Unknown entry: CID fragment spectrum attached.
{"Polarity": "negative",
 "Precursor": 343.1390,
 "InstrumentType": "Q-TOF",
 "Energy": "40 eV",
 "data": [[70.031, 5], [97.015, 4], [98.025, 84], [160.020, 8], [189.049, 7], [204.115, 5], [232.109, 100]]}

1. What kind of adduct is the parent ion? [M-H]-
2. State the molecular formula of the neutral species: C15H19F3N4O2
3. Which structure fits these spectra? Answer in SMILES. Cn1ncc2c1CCCC2NC(=O)C1CC(=O)N(CC(F)(F)F)C1
